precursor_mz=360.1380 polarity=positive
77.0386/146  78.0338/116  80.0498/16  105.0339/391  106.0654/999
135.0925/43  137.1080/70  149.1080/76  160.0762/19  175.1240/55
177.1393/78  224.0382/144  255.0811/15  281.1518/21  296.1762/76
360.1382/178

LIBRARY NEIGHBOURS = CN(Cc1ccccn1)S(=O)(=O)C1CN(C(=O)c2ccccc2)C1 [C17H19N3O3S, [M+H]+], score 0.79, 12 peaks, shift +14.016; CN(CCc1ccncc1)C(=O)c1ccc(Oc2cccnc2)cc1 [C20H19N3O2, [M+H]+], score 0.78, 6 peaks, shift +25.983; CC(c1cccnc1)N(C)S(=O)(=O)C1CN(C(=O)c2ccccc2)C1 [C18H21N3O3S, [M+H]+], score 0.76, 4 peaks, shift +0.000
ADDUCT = [M+H]+
CANDIDATE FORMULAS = C18H21N3O3S (+1.0 ppm), C15H25ClF3NOS (+2.7 ppm), C14H27ClFNO4S (-7.3 ppm), C14H25Cl2F2N3O (-9.9 ppm); 79 CHNOPSFCl formulas within 10 ppm
FORMULA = C18H21N3O3S
DIAGNOSTIC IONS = 105.0339 = benzoyl, 77.0386 = phenyl
RDBE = 10
SMILES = CC(c1ccccn1)N(C)S(=O)(=O)C1CN(C(=O)c2ccccc2)C1
INSTRUMENT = Bruker timsTOF Pro 2
COLLISION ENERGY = stepped 20/40/60 eV
CCS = 177.0
